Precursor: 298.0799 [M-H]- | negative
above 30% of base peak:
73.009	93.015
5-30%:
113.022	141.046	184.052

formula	C16H11F2N3O
precursor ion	C16H10F2N3O-
fragments	184.052 C10H6N3O-; 141.046 C9H5N2-; 113.022 C6H3F2-; 73.009 C6H-
smiles	c1cc(NC(=O)c2cccc(F)c2F)cc(-c2ncc[nH]2)c1
name	2,3-difluoro-N-[3-(1H-imidazol-2-yl)phenyl]benzamide
instrument	Bruker timsTOF Pro 2
collision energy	60 eV
ccs	169.1
